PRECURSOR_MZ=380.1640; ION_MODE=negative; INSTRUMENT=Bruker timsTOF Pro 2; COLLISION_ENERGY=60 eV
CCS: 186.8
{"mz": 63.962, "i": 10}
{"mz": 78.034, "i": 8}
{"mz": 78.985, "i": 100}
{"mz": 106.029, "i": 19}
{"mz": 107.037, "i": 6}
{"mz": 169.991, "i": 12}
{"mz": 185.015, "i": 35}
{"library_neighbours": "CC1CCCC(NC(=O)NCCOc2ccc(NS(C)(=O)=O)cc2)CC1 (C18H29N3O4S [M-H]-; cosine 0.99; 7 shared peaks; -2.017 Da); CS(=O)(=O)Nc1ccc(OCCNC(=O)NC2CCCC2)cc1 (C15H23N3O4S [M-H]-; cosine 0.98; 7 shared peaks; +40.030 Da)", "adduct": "[M-H]-", "candidate_formulas": "C15H25F2N3O6 (+0.4 ppm), C18H27N3O4S (-2.5 ppm), C16H21F2N7O2 (-3.2 ppm), C13H22F3N7O3 (-6.2 ppm); 75 CHNOPSFCl formulas within 10 ppm", "formula": "C18H27N3O4S", "precursor_ion": "C18H26N3O4S-", "groups": "aniline nitrogen; sulfonamide; urea; benzene ring; piperidine", "smiles": "C(COc1ccc(NS(C)(=O)=O)cc1)NC(=O)N1CCC2(CCC2)CC1"}
